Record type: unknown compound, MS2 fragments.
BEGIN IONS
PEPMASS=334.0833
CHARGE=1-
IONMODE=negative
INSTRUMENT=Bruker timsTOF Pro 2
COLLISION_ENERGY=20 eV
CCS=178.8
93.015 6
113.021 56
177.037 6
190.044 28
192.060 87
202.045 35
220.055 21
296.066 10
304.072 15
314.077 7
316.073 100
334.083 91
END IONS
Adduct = [M-H]-
Precursor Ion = C16H14F2N3OS-
Formula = C16H15F2N3OS
Rdbe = 10
Smiles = c1c(-c2cccs2)nn(CCO)c1NCc1cc(F)ccc1F
